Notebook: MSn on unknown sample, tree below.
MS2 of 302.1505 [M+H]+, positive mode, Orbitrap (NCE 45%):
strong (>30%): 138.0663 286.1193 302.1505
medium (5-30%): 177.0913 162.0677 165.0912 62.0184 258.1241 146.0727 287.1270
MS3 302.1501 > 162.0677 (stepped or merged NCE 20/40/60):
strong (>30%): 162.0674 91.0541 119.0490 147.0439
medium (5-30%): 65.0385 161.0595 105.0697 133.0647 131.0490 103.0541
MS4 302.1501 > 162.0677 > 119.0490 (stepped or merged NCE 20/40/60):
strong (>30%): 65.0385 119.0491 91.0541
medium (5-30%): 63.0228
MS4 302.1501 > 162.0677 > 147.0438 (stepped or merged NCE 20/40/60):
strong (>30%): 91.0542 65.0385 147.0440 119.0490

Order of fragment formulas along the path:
C16H20N3O3+ -(C6H10N3O)-> C10H10O2+ -(C2H3O)-> C8H7O+
C16H20N3O3+ -(C6H10N3O)-> C10H10O2+ -(CH3)-> C9H7O2+
State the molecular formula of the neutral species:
C16H19N3O3
Give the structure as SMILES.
COc1cc(N2CCc3cc(OC)c(OC)cc3C2)ncn1
Which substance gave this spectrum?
6,7-dimethoxy-2-(6-methoxypyrimidin-4-yl)-1,2,3,4-tetrahydroisoquinoline
